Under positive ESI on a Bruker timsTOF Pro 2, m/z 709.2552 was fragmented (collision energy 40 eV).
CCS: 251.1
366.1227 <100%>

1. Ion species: [2M+Na]+
2. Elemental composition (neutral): C18H18FN3O3
3. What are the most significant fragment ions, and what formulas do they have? 366.1227 C18H18FN3NaO3+
4. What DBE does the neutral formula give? 11
